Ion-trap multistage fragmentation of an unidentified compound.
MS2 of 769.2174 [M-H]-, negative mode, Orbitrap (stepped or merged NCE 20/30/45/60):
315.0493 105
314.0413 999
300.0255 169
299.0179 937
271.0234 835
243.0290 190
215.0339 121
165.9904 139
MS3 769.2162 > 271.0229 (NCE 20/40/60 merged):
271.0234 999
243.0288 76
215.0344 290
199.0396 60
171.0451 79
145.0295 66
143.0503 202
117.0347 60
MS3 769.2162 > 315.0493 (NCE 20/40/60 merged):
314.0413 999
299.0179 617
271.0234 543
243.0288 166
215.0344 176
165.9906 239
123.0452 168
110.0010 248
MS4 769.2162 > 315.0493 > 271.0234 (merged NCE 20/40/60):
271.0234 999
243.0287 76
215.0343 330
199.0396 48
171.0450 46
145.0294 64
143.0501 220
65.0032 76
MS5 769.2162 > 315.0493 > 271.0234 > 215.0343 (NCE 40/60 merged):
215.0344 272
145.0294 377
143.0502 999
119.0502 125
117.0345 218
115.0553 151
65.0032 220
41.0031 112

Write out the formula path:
C34H41O20- -(C20H34O14)-> C14H7O6-
C34H41O20- -(C18H30O13)-> C16H11O7- -(C2H4O)-> C14H7O6- -(C2O2)-> C12H7O4-
formula	C34H42O20
class	Flavonoids / Flavonoid glycosides
smiles	c1cc(-c2oc3cc(O)c(OC)c(O)c3c(=O)c2OC2OC(COC3OC(C)C(O)C(O)C3O)C(O)C(O)C2OC2OC(C)C(O)C(O)C2O)ccc1O
